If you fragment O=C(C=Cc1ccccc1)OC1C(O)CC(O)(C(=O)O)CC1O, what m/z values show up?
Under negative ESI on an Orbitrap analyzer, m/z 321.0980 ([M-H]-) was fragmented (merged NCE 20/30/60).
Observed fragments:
high (30-100%): 173.0445
mid (5-30%): 67.0183 93.0339 147.0443 321.0969
low (0-5%): 111.0445 137.0236 155.0341
